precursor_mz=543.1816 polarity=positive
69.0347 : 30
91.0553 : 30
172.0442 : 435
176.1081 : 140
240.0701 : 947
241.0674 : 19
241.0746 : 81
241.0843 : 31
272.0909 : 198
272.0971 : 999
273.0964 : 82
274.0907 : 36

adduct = [2M+H]+
formula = C12H17NO4S
fragments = 240.0701 C11H14NO3S+, 69.0347 C4H5O+
smiles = COCc1cccc(S(=O)(=O)NC2CCOC2)c1
instrument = Bruker timsTOF Pro 2
collision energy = 20 eV
ccs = 212.5
